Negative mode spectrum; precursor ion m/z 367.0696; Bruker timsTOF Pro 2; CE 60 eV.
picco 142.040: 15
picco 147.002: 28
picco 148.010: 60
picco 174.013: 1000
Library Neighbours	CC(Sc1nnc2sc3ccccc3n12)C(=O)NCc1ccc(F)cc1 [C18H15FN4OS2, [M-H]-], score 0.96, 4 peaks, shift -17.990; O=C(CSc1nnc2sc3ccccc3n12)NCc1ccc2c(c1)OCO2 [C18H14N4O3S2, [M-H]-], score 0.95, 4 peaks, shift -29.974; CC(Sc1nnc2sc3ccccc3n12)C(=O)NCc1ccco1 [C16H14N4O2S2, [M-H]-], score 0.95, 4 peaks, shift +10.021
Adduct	[M-H]-
Neutral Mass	368.0766
Candidate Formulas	C18H16N4OS2 (+0.9 ppm), C12H18F2N4O3S2 (-5.3 ppm), C13H24Cl2F2O3S (-6.1 ppm); 156 CHNOPSFCl formulas within 10 ppm
Formula	C18H16N4OS2
Smiles	CC(Sc1nnc2sc3ccccc3n12)C(=O)NCc1ccccc1
